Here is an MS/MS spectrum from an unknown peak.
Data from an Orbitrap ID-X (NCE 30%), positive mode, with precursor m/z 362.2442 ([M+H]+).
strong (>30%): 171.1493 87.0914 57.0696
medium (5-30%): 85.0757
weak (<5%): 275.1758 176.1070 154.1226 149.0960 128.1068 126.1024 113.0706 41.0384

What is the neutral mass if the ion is [M+H]+? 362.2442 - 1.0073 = 361.2369 Da.
How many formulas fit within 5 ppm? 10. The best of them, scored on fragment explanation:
C13H31N9OS -0.8 ppm, 99%
C20H31N3O3 +1.1 ppm, 100%
C14H32N7O2P +3.9 ppm, 99%
Rather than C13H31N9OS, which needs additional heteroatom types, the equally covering C20H31N3O3 is selected (+1.1 ppm, RDBE 7).
My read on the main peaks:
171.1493 C9H19N2O+, loss of C11H13NO2
87.0914 C4H11N2+, loss of C16H21NO3
85.0757 C4H9N2+, loss of C16H23NO3
57.0696 C4H9+, loss of C16H23N3O3; butyl cation
Parts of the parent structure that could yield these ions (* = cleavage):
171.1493 *N1CCN(C(=O)C(C)(C)C)CC1
87.0914 *N1CCN(*)CC1
85.0757 *N1CCN(*)CC1
57.0696 *C(C)(C)C
So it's COc1cccc(CCCNC(=O)N2CCN(C(=O)C(C)(C)C)CC2)c1, which fits C20H31N3O3.
